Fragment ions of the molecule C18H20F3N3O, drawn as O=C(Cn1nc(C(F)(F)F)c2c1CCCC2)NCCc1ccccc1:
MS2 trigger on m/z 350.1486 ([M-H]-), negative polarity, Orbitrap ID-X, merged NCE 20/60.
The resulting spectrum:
Tall [>30%]: 350.1484, 68.9951 | Medium [5-30%]: 143.0606, 163.0666, 201.0640
